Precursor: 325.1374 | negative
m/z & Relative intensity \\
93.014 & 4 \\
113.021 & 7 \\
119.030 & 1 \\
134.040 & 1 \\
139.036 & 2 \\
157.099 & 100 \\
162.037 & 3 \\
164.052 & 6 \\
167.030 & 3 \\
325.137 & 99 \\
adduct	[M-H]-
formula	C16H20F2N2O3
fragments	164.052 C9H7FNO-, 157.099 C7H13N2O2-, 113.021 C6H3F2-
smiles	CC1(NCC(=O)O)CCN(C(=O)CCc2cc(F)ccc2F)C1
name	2-({1-[3-(2,5-difluorophenyl)propanoyl]-3-methylpyrrolidin-3-yl}amino)acetic acid
instrument	Bruker timsTOF Pro 2
collision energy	20/40/60 eV combined
ccs	173.3
